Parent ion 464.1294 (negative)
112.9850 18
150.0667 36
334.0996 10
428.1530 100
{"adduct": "[M+Cl]-", "formula": "C24H20FN5O2", "neutral_losses": "ClH (hydrogen chloride) to 428.1530", "groups": "amide; benzene ring; pyridine; pyrazole; aryl fluoride", "smiles": "O=C(Cc1cn(-c2ccccc2)nc1-c1ccc(F)cc1)NCC(=O)Nc1cccnc1", "instrument": "Orbitrap ID-X", "collision_energy": "NCE 20"}
